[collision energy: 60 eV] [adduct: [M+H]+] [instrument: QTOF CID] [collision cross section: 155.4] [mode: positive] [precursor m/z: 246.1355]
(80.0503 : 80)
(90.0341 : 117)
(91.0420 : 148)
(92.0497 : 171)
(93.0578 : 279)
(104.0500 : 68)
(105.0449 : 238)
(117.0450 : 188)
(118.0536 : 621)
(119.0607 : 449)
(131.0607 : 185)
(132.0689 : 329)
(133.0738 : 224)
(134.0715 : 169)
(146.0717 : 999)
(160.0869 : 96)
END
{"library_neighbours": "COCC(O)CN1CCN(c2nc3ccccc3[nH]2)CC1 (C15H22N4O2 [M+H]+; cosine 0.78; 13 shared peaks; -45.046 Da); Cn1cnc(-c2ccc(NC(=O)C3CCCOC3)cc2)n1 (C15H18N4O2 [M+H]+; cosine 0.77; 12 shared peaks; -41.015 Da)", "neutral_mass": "245.1277", "candidate_formulas": "C12H15N5O (+2.3 ppm), C12H23NS2 (+4.2 ppm), C6H17F2N5O3 (-7.0 ppm); 8 CHNOPSFCl formulas within 10 ppm", "formula": "C12H15N5O", "fragments": "146.0717 C8H8N3+; 119.0607 C7H7N2+; 118.0536 C7H6N2+", "smiles": "N#Cc1cnc(C)cc1N1CCNC(C(N)=O)C1"}
